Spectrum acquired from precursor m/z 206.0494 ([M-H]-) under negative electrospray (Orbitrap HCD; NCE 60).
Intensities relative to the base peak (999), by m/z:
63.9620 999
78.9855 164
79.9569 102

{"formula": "C7H13NO4S", "fragments": "79.9569 O3S-, 78.9855 CH3O2S-, 63.9620 O2S-", "rdbe": "2", "smiles": "S1(=O)(=O)CCN(C)C(CC(=O)O)C1"}
